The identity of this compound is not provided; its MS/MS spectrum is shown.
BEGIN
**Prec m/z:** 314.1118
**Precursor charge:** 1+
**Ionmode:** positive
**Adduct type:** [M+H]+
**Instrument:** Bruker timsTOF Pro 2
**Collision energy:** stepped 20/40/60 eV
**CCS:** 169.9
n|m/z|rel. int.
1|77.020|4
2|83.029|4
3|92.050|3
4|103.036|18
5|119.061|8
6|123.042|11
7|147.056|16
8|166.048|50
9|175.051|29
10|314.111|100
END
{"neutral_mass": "313.1038", "precursor_ion": "C14H15F3N3O2+", "formula": "C14H14F3N3O2", "groups": "amide; benzene ring; pyrrolidine; imidazole; trifluoromethyl", "smiles": "C(F)(F)(F)C1CCN(C(=O)c2ccc3[nH]c(=O)n(C)c3c2)C1"}
